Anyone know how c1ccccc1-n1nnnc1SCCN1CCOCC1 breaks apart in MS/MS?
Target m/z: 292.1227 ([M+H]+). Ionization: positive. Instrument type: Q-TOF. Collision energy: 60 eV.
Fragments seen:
strong (>30%): 100.0761
medium (5-30%): 70.0655 72.0806 114.0911
weak (<5%): 86.0600
CCS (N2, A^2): 164.9
